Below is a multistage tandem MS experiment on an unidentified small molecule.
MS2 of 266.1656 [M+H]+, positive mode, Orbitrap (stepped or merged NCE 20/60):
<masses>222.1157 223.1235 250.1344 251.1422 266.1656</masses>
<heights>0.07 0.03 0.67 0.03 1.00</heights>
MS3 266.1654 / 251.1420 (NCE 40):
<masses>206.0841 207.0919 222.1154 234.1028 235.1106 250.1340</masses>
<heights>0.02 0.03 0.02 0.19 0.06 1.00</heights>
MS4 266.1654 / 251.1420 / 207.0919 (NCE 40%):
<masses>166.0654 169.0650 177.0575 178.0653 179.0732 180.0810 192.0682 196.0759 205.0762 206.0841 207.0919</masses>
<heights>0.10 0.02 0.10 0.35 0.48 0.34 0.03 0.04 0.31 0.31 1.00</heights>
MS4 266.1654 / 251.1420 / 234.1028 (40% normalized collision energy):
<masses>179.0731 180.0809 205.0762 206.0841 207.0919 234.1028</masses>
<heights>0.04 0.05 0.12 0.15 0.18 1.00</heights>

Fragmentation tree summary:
C17H20N3+, minus CH3 gives C16H17N3+, minus C2H6N gives C14H11N2+
C17H20N3+, minus CH3 gives C16H17N3+, minus CH5 gives C15H12N3+
1. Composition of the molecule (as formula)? C17H19N3
2. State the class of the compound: Benzoquinolines
3. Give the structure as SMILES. CN(C)c1ccc2cc3ccc(N(C)C)cc3nc2c1
4. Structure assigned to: Acridine orange
